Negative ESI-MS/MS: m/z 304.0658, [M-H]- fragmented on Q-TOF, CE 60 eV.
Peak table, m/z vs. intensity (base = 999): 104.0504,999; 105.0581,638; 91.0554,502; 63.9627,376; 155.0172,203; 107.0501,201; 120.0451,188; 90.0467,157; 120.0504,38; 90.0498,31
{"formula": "C15H15NO4S", "name": "4-(N-methyl-4-methylbenzenesulfonamido)benzoic acid", "smiles": "Cc1ccc(S(=O)(=O)N(C)c2ccc(C(=O)O)cc2)cc1"}
